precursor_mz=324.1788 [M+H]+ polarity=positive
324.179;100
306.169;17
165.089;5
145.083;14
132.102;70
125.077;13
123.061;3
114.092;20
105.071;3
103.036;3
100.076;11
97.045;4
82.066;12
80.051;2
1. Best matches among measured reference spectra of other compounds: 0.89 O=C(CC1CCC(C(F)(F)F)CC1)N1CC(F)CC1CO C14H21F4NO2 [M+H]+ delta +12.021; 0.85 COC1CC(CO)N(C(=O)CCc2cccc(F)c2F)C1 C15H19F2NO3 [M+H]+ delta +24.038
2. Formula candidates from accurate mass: C15H24F3NO3 (+2.2 ppm), C13H21N7O3 (+2.9 ppm), C13H21F4N5 (-5.5 ppm), C10H22F5N5O (-9.1 ppm); 25 CHNOPSFCl formulas within 10 ppm
3. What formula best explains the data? C15H24F3NO3
4. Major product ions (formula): 306.169 C15H23F3NO2+; 132.102 C6H14NO2+; 114.092 C6H12NO+
5. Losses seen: H2O (water) to 306.169
6. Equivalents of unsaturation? 3
7. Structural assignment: C(C(=O)N1CC(OC)CC1CO)C1CCC(C(F)(F)F)CC1
8. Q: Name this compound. 1-[(2S,4S)-2-(hydroxymethyl)-4-methoxypyrrolidin-1-yl]-2-[4-(trifluoromethyl)cyclohexyl]ethan-1-one
9. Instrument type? Bruker timsTOF Pro 2
10. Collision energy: stepped 20/40/60 eV
11. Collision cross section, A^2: 171.4
